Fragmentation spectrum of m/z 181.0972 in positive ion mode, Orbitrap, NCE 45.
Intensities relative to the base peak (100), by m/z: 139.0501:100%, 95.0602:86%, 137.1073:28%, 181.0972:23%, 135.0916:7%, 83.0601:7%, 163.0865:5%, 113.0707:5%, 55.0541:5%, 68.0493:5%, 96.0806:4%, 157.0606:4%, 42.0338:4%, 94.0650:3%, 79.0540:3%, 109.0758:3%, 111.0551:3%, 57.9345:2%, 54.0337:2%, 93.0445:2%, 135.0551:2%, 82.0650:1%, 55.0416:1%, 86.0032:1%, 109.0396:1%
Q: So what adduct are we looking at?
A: [M+H]+
Q: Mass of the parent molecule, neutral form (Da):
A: 180.0899
Q: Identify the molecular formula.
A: C9H12N2O2
Q: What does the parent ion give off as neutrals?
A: CO2 (carbon dioxide) to 137.1073; CH2O2 (formic acid (or H2O + CO)) to 135.0916
Q: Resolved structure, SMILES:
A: Cn1nc2c(c1C(=O)O)CCCC2
